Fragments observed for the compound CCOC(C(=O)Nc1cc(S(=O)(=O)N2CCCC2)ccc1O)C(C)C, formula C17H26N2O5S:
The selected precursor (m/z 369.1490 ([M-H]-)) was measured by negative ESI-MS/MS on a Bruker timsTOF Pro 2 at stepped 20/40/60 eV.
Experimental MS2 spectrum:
# strong [over 30%]
235.122, 369.150
# medium [5 to 30%]
107.037, 123.032, 170.999, 241.066
# weak [up to 5%]
134.025, 206.081, 251.116
